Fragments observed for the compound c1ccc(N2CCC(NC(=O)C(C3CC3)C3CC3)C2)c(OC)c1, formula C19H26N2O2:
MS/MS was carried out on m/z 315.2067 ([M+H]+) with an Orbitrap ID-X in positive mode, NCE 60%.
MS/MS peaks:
Large (>30%): m/z 55.0540 [C4H7+], 67.0539 [C5H7+], 95.0851 [C7H11+], 133.0518 [C8H7NO+], 160.0753 [C10H10NO+], 176.1068 [C11H14NO+]
Medium (5-30%): m/z 65.0383 [C5H5+], 91.0538 [C7H7+], 93.0695 [C7H9+], 120.0440 [C7H6NO+], 121.0518 [C7H7NO+], 134.0597 [C8H8NO+], 136.0753 [C8H10NO+], 146.0597 [C9H8NO+], 161.0831 [C10H11NO+], 174.0911 [C11H12NO+]
